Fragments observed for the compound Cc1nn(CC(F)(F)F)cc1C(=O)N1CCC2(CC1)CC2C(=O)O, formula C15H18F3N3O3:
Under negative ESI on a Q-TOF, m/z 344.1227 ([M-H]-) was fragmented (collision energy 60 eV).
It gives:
68.9966 <1.00> CF3-
163.0497 <0.36> C6H6F3N2-
103.0298 <0.10> C6H3N2-
123.0349 <0.08> C6H4FN2-
219.0921 <0.08>
95.0311 <0.07>
122.0212 <0.06>
75.0241 <0.05> C6H3-
109.0013 <0.05>
144.0466 <0.04>
115.0372 <0.04>
143.0414 <0.04> C6H5F2N2-
Ion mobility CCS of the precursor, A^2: 175.1
